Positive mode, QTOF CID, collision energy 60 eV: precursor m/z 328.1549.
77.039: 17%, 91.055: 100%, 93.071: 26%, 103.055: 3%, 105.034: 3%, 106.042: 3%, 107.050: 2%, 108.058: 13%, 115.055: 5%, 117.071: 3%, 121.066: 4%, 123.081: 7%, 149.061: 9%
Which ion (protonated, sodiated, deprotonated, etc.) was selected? [M+H]+. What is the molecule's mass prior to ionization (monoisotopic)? 327.1471. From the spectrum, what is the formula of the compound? C19H21NO4. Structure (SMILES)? COc1cccc(C(=O)NC(CC(=O)O)c2cccc(C)c2)c1C.
